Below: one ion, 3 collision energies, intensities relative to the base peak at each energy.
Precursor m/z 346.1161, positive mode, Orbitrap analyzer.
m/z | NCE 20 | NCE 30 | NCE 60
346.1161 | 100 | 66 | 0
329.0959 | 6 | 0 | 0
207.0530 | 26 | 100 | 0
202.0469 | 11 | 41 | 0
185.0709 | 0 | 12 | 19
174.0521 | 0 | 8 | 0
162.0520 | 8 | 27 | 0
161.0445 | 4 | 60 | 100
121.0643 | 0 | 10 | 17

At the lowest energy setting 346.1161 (C18H17N3NaO3+) is the base peak; at the highest, 161.0445 (C7H8NNaO2+) is.
adduct: [M+Na]+
fragments: 207.0530 C11H8N2NaO+; 202.0469 C9H9NNaO3+; 185.0709 C11H9N2O+; 162.0520 C7H9NNaO2+; 161.0445 C7H8NNaO2+
formula: C18H17N3O3
smiles: Cc1cc(=O)c(OCC(=O)Nc2cccc3cccnc23)cn1C
